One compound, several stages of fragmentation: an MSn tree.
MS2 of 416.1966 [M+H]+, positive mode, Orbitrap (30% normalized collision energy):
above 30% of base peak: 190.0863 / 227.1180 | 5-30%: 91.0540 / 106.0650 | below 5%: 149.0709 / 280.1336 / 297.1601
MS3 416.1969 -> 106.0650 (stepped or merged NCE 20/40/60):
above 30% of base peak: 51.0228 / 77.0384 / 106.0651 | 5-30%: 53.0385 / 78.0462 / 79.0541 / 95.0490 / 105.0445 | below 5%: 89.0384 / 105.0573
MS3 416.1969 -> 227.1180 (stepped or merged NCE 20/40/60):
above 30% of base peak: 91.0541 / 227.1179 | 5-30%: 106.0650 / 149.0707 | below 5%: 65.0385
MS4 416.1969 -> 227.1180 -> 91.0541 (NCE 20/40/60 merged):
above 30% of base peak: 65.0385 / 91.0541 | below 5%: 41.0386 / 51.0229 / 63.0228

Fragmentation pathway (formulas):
C25H26N3O3+ -(C18H18N2O3)-> C7H8N+
C25H26N3O3+ -(C11H11NO2)-> C14H15N2O+ -(C7H8N2O)-> C7H7+
formula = C25H25N3O3
smiles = COc1ccc(N2CC(NC(=O)N(Cc3ccccc3)c3ccccc3)CC2=O)cc1
